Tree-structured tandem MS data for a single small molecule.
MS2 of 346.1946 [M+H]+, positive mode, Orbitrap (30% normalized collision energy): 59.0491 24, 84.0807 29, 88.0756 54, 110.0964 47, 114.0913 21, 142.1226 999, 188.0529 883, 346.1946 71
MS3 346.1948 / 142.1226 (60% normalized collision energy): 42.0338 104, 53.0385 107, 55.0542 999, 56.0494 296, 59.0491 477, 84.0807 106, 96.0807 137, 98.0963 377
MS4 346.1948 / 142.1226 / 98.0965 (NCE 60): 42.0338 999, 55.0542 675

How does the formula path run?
C19H28N3OS+, minus C11H12N2S gives C8H16NO+, minus C2H4O gives C6H12N+
{"formula": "C19H27N3OS", "smiles": "COCCN1CCC(NCc2ccc(-c3scnc3C)cc2)CC1"}
